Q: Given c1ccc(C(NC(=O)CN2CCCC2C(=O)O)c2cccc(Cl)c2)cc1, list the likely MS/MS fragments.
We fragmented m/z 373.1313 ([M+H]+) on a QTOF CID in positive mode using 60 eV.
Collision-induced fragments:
m/z 166.078|100.0 165.070|99.6 100.077|6.7 201.047|2.8 199.032|2.4 128.071|2.2
CCS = 195.5
